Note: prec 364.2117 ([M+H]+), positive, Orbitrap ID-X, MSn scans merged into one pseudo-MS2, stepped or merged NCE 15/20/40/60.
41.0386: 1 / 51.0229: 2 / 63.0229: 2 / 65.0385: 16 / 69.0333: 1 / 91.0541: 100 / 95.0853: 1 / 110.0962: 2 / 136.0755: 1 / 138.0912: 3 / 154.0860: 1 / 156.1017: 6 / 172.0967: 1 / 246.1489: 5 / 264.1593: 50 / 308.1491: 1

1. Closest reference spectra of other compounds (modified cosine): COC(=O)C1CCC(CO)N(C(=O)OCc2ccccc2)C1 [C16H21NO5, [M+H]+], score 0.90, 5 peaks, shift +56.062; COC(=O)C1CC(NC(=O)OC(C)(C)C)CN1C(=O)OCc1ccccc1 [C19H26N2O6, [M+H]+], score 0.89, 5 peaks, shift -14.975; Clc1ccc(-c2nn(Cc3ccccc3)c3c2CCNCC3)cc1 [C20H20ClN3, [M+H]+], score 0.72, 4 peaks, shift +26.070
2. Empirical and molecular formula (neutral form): C20H29NO5
3. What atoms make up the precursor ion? C20H30NO5+
4. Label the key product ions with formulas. 264.1593 C15H22NO3+, 246.1489 C15H20NO2+, 156.1017 C8H14NO2+, 91.0541 C7H7+, 65.0385 C5H5+
5. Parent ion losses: C5H8O2 (a Boc group, as isobutene + CO2) to 264.1593
6. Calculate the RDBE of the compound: 7
7. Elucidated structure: CC(C)(C)OC(=O)N1CCCC1C(O)C(C)C(=O)OCc1ccccc1
